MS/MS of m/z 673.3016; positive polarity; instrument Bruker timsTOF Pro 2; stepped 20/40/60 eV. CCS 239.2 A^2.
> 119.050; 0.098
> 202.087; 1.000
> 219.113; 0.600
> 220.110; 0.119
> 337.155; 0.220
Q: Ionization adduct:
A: [2M+H]+
Q: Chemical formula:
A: C20H20N2O3
Q: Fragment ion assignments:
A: 337.155 C20H21N2O3+, 219.113 C12H15N2O2+, 202.087 C12H12NO2+
Q: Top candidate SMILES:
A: O=C1CCCN1Cc1cccc(C(=O)NC2COc3ccccc32)c1
